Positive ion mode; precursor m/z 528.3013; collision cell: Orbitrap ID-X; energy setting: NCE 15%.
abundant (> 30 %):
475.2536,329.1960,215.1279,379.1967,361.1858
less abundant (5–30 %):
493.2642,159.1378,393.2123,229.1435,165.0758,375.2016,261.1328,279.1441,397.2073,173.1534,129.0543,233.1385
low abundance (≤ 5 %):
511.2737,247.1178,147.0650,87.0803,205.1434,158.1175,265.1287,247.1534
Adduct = [M+NH4]+
Neutral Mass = 510.2676
Formula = C23H42O12
Fragments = 475.2536 C23H39O10+, 329.1960 C17H29O6+, 215.1279 C11H19O4+
Rdbe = 3
Smiles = CCC(C)C(O)C(=O)OC(C(=O)OC(C(=O)OCC(O)C(O)C(O)C(O)CO)C(C)CC)C(C)C
